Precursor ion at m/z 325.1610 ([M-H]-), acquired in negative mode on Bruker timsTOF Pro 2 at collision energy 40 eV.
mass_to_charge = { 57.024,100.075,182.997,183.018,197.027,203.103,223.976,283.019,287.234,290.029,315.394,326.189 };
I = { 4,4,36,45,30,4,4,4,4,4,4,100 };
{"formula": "C16H26N2O3S", "groups": "sulfonamide", "smiles": "Cc1noc(C)c1CC(C)NS(=O)(=O)CC1CC2CCC1C2"}
